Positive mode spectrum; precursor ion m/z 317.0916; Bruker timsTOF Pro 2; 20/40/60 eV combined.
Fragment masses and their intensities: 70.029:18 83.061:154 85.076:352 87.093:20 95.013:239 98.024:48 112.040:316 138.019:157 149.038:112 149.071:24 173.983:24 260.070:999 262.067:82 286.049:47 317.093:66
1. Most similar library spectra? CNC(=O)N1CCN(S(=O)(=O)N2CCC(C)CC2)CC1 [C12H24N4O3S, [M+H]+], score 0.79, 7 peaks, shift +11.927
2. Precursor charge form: [M+H]+
3. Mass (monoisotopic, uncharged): 316.0841
4. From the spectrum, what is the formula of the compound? C11H16N4O5S
5. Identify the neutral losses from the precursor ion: CH5N (methylamine) to 286.049
6. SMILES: O=S(=O)(c1ccc(C(N)=O)o1)N1CCN(C(=O)NC)CC1
